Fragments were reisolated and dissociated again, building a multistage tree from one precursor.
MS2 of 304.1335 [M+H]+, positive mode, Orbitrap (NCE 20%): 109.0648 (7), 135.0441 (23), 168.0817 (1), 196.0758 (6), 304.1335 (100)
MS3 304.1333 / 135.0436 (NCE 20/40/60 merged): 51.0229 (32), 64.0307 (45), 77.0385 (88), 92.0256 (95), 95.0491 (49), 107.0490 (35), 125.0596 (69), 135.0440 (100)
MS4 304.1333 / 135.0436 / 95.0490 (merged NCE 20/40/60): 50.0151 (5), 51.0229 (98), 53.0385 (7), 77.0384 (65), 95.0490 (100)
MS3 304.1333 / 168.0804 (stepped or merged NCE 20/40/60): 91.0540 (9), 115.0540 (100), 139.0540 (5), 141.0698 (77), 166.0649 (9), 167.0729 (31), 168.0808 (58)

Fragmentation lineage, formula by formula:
C20H18NO2+, minus C12H11N gives C8H7O2+, minus C2O gives C6H7O+
C20H18NO2+, minus C8H8O2 gives C12H10N+
- Which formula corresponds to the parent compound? C20H17NO2
- Enter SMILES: COc1cccc(C(=O)Nc2cccc(-c3ccccc3)c2)c1
- Identify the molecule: N-[1,1'-biphenyl]-3-yl-3-methoxybenzamide
